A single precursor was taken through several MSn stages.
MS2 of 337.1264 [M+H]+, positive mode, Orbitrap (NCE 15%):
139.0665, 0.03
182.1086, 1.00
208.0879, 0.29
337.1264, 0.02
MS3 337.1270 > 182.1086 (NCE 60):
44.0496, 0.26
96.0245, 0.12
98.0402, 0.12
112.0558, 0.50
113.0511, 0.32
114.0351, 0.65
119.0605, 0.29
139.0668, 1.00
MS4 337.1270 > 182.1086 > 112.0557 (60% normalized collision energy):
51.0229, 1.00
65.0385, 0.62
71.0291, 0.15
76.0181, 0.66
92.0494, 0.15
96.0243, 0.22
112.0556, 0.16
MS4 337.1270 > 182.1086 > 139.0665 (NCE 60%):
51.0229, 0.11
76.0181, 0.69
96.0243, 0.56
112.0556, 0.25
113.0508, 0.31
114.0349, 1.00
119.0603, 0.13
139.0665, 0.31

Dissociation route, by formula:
C16H16F3N4O+ -(C7H3F2NO)-> C9H13FN3+ -(C3H6N2)-> C6H7FN+
C16H16F3N4O+ -(C7H3F2NO)-> C9H13FN3+ -(C2H5N)-> C7H8FN2+
{"formula": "C16H15F3N4O", "smiles": "O=C(Nc1cc(F)cc(F)c1)N1CCN(c2ncccc2F)CC1"}
